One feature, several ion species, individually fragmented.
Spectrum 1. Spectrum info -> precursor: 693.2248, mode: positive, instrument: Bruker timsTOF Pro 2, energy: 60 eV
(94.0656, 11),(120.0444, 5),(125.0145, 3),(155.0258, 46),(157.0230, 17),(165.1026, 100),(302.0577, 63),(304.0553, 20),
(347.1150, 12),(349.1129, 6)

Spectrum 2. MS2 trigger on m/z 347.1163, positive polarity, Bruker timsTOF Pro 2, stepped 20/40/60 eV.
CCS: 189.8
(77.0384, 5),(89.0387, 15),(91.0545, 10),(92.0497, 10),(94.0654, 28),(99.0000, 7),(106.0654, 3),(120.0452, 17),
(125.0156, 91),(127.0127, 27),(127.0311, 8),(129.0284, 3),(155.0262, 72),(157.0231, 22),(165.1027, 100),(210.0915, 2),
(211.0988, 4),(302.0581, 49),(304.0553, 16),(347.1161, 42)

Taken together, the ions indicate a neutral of 346.1088 from 693.2248 as [2M+H]+; 346.1090 from 347.1163 as [M+H]+.
formula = C18H19ClN2O3
fragments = from the [M+H]+ precursor, 302.0581 C16H13ClNO3+, 165.1027 C9H13N2O+, 155.0262 C8H8ClO+, 125.0156 C7H6Cl+, 94.0654 C6H8N+
smiles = CCNC(=O)c1cccc(NC(=O)Cc2cc(Cl)ccc2OC)c1
